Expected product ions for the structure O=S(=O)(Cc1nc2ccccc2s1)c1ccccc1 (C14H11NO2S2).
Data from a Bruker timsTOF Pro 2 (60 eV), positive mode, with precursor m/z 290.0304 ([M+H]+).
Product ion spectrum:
> 30 % | 149.0300 148.0222 108.0033
5–30 % | 117.0577 104.0499 121.0114 81.9873 77.0390 151.0255 116.0498
≤ 5 % | 68.9798 97.0110
CCS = 160.3
